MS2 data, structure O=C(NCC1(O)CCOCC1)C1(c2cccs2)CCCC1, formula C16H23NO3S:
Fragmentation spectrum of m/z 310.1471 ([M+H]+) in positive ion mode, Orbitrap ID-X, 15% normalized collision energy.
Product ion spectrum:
(97.0644 8) (147.0439 3) (151.0575 14) (196.0793 3) (262.1270 5) (292.1376 100) (310.1483 7)
